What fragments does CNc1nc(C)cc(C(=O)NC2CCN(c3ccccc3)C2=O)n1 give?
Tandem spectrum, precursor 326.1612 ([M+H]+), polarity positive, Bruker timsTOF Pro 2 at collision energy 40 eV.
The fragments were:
122.0719:100 106.0658:93 160.0766:51 95.0609:50 132.0817:31 193.1093:21 104.0501:13 132.0451:13
CCS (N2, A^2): 190.3
